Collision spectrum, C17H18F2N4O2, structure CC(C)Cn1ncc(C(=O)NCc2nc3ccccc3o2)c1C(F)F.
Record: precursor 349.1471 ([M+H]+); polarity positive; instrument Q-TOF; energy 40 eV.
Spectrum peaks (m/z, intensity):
large (over 30%): [145.0217 [C5H3F2N2O+]]
medium (5 to 30%): [201.0844 [C9H11F2N2O+], 132.0452]
small (up to 5%): [125.0156]
Collision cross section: 182.8
